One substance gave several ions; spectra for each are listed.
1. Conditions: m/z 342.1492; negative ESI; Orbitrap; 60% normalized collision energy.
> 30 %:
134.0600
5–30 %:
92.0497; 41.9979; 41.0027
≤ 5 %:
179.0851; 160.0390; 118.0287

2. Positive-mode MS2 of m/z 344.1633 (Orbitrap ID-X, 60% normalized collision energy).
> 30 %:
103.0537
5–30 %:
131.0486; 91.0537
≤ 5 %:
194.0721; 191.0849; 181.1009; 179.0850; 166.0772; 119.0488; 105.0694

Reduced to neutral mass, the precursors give 343.1565 from 342.1492 as [M-H]-, 343.1560 from 344.1633 as [M+H]+.
formula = C23H21NO2
fragments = from the [M-H]- precursor, 134.0600 C8H8NO-; 92.0497 C6H6N-; 41.9979 CNO-; 41.0027 C2HO-
smiles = CC(=O)c1cccc(NC(=O)c2ccccc2CCc2ccccc2)c1
